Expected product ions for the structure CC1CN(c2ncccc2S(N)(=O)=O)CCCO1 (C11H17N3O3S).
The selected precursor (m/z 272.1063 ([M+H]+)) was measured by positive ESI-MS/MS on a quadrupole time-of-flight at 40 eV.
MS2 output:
# >30%
133.076 [C8H9N2+]	78.034 [C5H4N+]	93.045 [C5H5N2+]	105.045 [C6H5N2+]	137.017 [C6H5N2S+]	149.072 [C8H9N2O+]	119.061 [C7H7N2+]	118.053 [C7H6N2+]	139.033 [C6H7N2S+]	132.069 [C8H8N2+]	110.006	131.061 [C8H7N2+]
Collision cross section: 154.2
